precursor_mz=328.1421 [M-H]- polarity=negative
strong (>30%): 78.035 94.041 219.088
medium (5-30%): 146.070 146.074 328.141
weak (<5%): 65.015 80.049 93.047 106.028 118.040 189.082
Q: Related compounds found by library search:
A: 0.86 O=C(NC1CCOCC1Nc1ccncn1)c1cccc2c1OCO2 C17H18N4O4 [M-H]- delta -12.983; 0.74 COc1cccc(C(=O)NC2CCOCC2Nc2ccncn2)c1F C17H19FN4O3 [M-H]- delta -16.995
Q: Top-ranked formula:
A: C16H19N5O3
Q: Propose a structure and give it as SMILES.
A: COc1ncccc1C(=O)NC1CCOCC1Nc1ccncn1
Q: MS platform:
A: Bruker timsTOF Pro 2
Q: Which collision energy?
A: 40 eV
Q: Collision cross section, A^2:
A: 179.6
